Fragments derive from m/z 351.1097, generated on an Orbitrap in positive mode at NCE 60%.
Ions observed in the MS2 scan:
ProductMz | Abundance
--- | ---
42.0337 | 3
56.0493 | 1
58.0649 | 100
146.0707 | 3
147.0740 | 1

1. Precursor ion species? [M+H]+
2. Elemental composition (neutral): C13H17F3N4O2S
3. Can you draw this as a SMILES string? CN(C)CC(=O)N1CCN(C(=O)c2csc(C(F)(F)F)n2)CC1
